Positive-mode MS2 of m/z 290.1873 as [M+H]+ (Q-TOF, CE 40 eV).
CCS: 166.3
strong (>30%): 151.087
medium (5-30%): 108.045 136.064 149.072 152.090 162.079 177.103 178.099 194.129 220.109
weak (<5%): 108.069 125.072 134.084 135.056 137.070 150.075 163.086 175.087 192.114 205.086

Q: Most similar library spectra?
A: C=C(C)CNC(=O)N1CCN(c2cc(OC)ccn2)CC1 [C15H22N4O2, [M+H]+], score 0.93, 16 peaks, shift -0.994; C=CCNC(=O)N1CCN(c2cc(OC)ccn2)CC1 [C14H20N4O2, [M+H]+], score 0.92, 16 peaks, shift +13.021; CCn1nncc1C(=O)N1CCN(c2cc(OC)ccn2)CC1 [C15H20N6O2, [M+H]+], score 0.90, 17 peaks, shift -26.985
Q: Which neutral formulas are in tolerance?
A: C14H28NO3P (-2.3 ppm), C15H28ClNO2 (-2.9 ppm), C16H23N3O2 (+3.4 ppm), C13H27N3O2S (-8.2 ppm), C11H21F2N7 (-9.1 ppm); 11 CHNOPSFCl formulas within 10 ppm
Q: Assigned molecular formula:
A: C16H23N3O2
Q: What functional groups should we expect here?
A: amide; methoxy; pyridine; piperazine
Q: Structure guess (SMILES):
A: c1(N2CCN(C(=O)C(C)C3CC3)CC2)ccc(OC)cn1
